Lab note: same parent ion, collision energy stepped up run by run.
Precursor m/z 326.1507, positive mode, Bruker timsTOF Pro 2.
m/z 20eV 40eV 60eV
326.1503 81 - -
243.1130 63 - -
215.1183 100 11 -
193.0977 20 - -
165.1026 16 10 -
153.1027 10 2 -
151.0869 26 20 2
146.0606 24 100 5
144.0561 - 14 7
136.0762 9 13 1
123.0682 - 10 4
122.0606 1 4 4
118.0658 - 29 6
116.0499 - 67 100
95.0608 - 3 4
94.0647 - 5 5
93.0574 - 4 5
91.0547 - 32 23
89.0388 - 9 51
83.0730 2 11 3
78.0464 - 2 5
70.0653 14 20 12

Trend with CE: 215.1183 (C13H15N2O+) dominant early, 116.0499 (C8H6N+) dominant late.
ADDUCT: [M+H]+
FORMULA: C18H19N3O3
NAME: 2-(4-{2-[2-(5-methyl-1,2-oxazol-3-yl)pyrrolidin-1-yl]-2-oxoethoxy}phenyl)acetonitrile
SMILES: c1(C)cc(C2CCCN2C(=O)COc2ccc(CC#N)cc2)no1
